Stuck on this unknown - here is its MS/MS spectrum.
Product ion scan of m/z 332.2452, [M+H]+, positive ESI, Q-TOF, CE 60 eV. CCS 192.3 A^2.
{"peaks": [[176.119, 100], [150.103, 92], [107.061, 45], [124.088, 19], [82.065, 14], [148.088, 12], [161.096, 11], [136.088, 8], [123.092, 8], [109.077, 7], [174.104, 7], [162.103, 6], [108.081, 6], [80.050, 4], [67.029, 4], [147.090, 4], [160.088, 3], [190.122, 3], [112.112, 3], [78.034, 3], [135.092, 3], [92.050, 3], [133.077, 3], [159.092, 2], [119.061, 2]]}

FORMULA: C18H29N5O
GROUPS: amide, tertiary amine, aniline nitrogen, piperidine, piperazine, pyrimidine
SMILES: Cc1cc(C)nc(N2CCN(CC(=O)N3CCCCC3C)CC2)n1
